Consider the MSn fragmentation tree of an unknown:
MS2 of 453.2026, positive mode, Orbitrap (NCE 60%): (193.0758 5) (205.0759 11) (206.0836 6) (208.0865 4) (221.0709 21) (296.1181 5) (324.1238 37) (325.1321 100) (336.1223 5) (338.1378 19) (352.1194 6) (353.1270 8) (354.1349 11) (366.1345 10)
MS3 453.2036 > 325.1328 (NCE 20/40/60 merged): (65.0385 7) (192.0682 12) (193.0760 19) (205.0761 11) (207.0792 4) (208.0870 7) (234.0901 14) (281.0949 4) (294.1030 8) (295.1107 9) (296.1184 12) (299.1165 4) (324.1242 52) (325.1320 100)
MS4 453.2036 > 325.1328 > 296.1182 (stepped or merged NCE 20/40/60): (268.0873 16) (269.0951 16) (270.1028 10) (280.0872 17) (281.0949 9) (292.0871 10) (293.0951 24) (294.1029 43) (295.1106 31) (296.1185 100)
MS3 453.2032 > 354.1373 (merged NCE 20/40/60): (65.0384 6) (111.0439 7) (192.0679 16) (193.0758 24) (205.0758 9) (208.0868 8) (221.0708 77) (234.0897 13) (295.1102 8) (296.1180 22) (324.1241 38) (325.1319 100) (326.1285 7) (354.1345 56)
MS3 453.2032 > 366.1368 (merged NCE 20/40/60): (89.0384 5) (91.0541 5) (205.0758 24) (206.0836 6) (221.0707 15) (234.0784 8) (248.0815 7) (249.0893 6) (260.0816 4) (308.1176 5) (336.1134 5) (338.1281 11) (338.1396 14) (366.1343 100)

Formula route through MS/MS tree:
C26H25N6O2+ -(C5H9NO)-> C21H16N5O+
C26H25N6O2+ -(C4H9NO)-> C22H16N5O+
Question: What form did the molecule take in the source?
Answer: [M+H]+
Question: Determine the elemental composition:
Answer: C26H24N6O2
Question: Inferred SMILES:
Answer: CC(C)NC(=O)COc1cccc(-c2nc(Nc3ccc4[nH]ncc4c3)c3ccccc3n2)c1
